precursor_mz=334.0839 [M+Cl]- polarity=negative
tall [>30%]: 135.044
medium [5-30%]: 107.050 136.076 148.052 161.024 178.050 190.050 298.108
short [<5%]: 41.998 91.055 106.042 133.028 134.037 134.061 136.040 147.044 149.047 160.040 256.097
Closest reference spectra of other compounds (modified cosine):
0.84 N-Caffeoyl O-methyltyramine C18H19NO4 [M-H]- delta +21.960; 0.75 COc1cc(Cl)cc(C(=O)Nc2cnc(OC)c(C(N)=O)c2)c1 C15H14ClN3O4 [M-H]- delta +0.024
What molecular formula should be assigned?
C17H17NO4
Fragment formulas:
298.108 C17H16NO4-, 178.050 C9H8NO3-, 135.044 C8H7O2-
Double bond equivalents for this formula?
10
Molecule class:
Phenylpropanoids and polyketides / Cinnamic acids and derivatives
Compound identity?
n-trans-caffeoyltyramine
Give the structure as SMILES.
O=C(C=Cc1ccc(O)c(O)c1)NCCc1ccc(O)cc1
Known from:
Lycium chinense, Limoniastrum guyonianum, Ceratostigma willmottianum, Annona montana and 2 more
Instrument:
Orbitrap ID-X
Which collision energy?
NCE 60%
